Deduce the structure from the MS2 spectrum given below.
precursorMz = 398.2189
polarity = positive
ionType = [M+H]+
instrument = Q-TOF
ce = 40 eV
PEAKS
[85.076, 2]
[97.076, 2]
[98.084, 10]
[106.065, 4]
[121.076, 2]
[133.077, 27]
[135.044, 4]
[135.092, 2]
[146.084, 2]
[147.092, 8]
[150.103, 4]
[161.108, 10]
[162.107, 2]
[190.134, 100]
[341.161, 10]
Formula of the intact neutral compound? C21H27N5O3
Substructures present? amide; methoxy; tertiary amine; aniline nitrogen; benzene ring; pyridine; piperazine
SMILES: COc1cccc(C(=O)NCC(=O)NCc2ccc(N3CCN(C)CC3)nc2)c1
